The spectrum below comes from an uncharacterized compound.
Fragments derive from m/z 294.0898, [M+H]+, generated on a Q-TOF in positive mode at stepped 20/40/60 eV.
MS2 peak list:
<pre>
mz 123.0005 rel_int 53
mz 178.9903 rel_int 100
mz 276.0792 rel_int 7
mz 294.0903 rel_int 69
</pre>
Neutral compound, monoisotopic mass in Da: 293.0819
Fragment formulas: 276.0792 C15H15ClNO2+; 178.9903 C9H4ClO2+; 123.0005 C7H4Cl+
Which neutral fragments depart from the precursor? H2O (water) to 276.0792
Which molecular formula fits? C15H16ClNO3
What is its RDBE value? 8
Structure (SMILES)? CC1(C)CN(C(=O)c2oc3ccccc3c2Cl)CC1O
